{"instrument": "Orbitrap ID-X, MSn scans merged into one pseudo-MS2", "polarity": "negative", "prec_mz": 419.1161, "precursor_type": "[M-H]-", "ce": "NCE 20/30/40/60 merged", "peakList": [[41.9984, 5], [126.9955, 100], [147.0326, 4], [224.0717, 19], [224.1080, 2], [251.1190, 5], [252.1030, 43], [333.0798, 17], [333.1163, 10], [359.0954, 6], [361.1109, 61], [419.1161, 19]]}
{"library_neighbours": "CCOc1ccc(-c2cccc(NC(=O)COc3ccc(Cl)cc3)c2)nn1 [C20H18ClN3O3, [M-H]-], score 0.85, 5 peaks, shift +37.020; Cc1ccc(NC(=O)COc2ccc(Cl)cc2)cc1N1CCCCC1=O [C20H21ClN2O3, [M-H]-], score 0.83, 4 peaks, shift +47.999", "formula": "C24H21ClN2O3", "smiles": "O=C(COc1ccc(Cl)cc1)Nc1ccc2c(c1)N(C(=O)c1ccccc1)CCC2"}
